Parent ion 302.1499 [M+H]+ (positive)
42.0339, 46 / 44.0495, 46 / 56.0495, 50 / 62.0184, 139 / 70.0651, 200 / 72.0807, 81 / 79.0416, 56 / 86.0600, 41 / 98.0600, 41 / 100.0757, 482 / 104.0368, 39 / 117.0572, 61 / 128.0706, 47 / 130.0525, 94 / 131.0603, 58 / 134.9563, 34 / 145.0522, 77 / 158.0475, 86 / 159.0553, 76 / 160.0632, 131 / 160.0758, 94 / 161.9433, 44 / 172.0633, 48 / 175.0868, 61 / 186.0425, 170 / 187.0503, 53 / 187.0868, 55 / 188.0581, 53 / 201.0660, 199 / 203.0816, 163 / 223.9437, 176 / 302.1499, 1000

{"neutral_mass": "301.1426", "formula": "C16H19N3O3", "fragments": "203.0816 C11H11N2O2+; 201.0660 C11H9N2O2+; 186.0425 C10H6N2O2+; 100.0757 C5H10NO+; 70.0651 C4H8N+", "smiles": "COc1ccc(NC(=O)C2CN(C)CCO2)c2cccnc12", "instrument": "Orbitrap ID-X, MSn scans merged into one pseudo-MS2", "collision_energy": "NCE 20/40/45/60 merged"}
